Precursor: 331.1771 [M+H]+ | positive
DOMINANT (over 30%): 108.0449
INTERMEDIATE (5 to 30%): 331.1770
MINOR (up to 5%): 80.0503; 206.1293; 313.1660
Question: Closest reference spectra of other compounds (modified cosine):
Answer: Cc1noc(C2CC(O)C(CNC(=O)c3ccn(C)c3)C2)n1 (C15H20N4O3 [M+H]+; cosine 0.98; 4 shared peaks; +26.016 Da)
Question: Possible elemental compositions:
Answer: C9H24ClFN8O2 (+1.0 ppm), C17H22N4O3 (+1.9 ppm), C11H24F2N4O5 (-5.0 ppm), C15H19FN8 (-5.6 ppm); 38 CHNOPSFCl formulas within 10 ppm
Question: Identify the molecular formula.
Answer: C17H22N4O3
Question: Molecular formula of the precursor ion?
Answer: C17H23N4O3+
Question: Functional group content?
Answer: amide, alcohol
Question: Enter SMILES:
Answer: C1(c2nc(C3CC3)no2)CC(O)C(CNC(=O)c2ccn(C)c2)C1
Question: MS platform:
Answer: Bruker timsTOF Pro 2
Question: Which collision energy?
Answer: 20/40/60 eV combined
Question: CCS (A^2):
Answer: 188.1
